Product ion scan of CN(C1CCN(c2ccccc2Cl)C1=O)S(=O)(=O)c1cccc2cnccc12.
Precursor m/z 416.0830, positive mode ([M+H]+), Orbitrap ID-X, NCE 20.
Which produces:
major (>30%) | 416.082
moderate (5-30%) | 194.027, 223.063, 249.069
minor (<5%) | 130.065, 140.026, 146.060, 287.025
